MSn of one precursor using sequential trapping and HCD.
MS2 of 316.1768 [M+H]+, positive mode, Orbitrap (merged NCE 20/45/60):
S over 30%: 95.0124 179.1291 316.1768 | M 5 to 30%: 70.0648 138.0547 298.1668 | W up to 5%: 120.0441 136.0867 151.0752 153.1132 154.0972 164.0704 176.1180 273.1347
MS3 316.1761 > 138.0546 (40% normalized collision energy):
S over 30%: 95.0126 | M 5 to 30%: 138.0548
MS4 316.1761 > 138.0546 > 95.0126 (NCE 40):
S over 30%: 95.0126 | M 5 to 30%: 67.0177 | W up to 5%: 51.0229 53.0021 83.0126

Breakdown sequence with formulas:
C16H22N5O2+ -(C9H14N4)-> C7H8NO2+ -(C2H5N)-> C5H3O2+
1. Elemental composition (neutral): C16H21N5O2
2. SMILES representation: Cc1cc(N(C)C)nc(N2CCN(C(=O)c3ccco3)CC2)n1
